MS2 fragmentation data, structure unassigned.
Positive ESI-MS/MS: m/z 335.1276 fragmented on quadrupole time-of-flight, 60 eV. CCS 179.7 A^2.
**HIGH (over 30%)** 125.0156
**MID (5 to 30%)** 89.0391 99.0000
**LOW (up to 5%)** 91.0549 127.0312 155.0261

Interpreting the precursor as [M+H]+ gives M = 335.1276 - 1.0073, i.e. 334.1203 Da.
Taking C16H19ClN4O2 from the 74 candidates at 10 ppm (+2.0 ppm error, RDBE 9).
Fragment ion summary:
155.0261 C8H8ClO+, loss of C8H12N4O
125.0156 C7H6Cl+, loss of C9H14N4O2; chlorobenzyl
99.0000 C5H4Cl+, loss of C11H16N4O2
91.0549 C7H7+, loss of C9H13ClN4O2; benzyl/tropylium
89.0391 C7H5+, loss of C9H15ClN4O2
The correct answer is 1-[(5-chloro-2-methoxyphenyl)methyl]-4-(1H-pyrazole-3-carbonyl)piperazine, C16H19ClN4O2, SMILES COc1ccc(Cl)cc1CN1CCN(C(=O)c2cc[nH]n2)CC1.
